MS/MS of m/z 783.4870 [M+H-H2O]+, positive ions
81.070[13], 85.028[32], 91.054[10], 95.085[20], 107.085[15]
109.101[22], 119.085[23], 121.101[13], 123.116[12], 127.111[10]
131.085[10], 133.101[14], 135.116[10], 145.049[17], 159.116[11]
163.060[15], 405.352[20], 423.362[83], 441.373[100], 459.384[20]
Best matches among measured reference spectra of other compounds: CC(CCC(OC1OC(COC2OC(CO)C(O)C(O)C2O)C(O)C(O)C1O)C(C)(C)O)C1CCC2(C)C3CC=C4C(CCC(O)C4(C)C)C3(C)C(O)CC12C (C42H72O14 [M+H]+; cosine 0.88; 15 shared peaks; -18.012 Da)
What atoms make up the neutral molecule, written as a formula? C42H72O14
Annotated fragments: 459.384 C30H51O3+, 441.373 C30H49O2+, 423.362 C30H47O+, 405.352 C30H45+, 119.085 C9H11+, 109.101 C8H13+, 95.085 C7H11+, 85.028 C4H5O2+
Classification: Lipids and lipid-like molecules > Steroids and steroid derivatives > Steroidal glycosides
So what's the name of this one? Mogroside II-A2
Assigned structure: CC(CCC(O)C(C)(C)O)C1CCC2(C)C3CC=C4C(CCC(OC5OC(COC6OC(CO)C(O)C(O)C6O)C(O)C(O)C5O)C4(C)C)C3(C)C(O)CC12C
Instrument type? Orbitrap ID-X, MSn scans merged into one pseudo-MS2
Energy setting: NCE 15/20/40/60 merged
